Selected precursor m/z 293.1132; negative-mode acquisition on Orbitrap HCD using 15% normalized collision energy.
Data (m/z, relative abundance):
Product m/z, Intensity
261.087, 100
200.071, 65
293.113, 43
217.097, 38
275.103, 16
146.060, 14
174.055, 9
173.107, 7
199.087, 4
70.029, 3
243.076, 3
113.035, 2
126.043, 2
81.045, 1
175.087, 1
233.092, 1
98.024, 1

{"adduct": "[M-H]-", "neutral_mass": "294.1216", "neutral_losses": "H2O (water) to 275.103; CH4O (methanol) to 261.087", "formula": "C14H18N2O5", "rdbe": "7", "class": "Organic acids and derivatives > Carboxylic acids and derivatives > Amino acids, peptides, and analogues", "groups": "carboxylic acid, ester, amide, methoxy, primary amine, benzene ring", "name": "aspartame", "smiles": "COC(=O)C(Cc1ccccc1)NC(=O)C(N)CC(=O)O"}
